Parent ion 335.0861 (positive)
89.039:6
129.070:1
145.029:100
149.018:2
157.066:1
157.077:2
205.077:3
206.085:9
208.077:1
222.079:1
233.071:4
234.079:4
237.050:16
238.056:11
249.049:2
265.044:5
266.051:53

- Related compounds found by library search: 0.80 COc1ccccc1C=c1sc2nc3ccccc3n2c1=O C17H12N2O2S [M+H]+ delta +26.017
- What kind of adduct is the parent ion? [M+H]+
- Candidate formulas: C19H14N2O2S (+3.7 ppm), C18H16ClFO3 (+4.9 ppm), C13H25Cl2FS2 (+8.8 ppm), C10H22O8S2 (+9.6 ppm); 97 CHNOPSFCl formulas within 10 ppm
- Molecular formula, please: C19H14N2O2S
- Proposed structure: C=CCOc1ccccc1C=c1sc2nc3ccccc3n2c1=O
- Which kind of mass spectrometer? Bruker timsTOF Pro 2
- Which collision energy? 40 eV
